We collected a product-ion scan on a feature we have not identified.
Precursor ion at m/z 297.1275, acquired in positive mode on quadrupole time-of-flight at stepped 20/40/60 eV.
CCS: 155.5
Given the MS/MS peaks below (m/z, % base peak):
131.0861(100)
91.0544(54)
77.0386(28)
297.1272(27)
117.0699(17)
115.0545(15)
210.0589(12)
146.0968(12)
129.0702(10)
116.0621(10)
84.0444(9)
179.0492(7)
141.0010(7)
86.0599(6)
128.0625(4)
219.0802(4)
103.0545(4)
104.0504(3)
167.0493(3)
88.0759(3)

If [M+H]+ is correct, the neutral compound is 297.1275 - 1.0073 = 296.1202 Da.
Searched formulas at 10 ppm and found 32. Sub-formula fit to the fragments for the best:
C14H18ClFN4 -0.6 ppm, 83%
C12H14F2N6O +1.7 ppm, 96%
C14H20N2O3S +2.6 ppm, 98%
C15H13FN6 +5.6 ppm, 88%
C8H21N6O2PS +6.1 ppm, 85%
Coverage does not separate C14H20N2O3S from C12H14F2N6O; the formula is C14H20N2O3S (+2.6 ppm, RDBE 6).
Observed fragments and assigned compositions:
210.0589 C10H12NO2S+, loss of morpholine (C4H9NO)
146.0968 C10H12N+, loss of C4H9NO3S
131.0861 C10H11+, loss of C4H10N2O3S
117.0699 C9H9+, loss of C5H12N2O3S
115.0545 C9H7+, loss of C5H14N2O3S
91.0544 C7H7+, loss of C7H14N2O3S; benzyl/tropylium
77.0386 C6H5+, loss of C8H16N2O3S; phenyl
Portions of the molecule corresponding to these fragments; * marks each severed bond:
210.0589 *S(=O)(=O)N1CCCC1c1ccccc1
146.0968 *N1CCCC1c1ccccc1
131.0861 *CCCC(*)c1ccccc1
117.0699 *CCC(*)c1ccccc1
Everything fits 4-[(2-phenylpyrrolidin-1-yl)sulfonyl]morpholine, C14H20N2O3S, SMILES O=S(=O)(N1CCOCC1)N1CCCC1c1ccccc1.
